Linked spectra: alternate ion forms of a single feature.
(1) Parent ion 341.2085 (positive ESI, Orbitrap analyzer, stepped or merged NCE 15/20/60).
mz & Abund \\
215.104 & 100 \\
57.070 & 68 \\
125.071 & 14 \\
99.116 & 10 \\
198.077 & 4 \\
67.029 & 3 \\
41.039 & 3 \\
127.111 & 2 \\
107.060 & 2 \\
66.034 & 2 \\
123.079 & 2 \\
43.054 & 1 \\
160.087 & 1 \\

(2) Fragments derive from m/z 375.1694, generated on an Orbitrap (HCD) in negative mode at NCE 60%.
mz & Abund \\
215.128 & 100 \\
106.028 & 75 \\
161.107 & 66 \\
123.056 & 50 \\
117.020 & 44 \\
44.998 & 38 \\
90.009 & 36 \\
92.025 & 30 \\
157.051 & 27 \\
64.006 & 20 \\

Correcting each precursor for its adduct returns 340.2012 from 341.2085 as [M+H]+; 340.2000 from 375.1694 as [M+Cl]-.
{"formula": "C18H24N6O", "fragments": "from the [M+Cl]- precursor, 215.128 C12H15N4-; 117.020 C5HN4-; 106.028 C4H2N4-; 92.025 C4H2N3-; 90.009 C4N3-", "smiles": "C(CC)C(CCC)C(=O)Nc1c(C#N)cnn1-c1nc(C)cc(C)n1"}
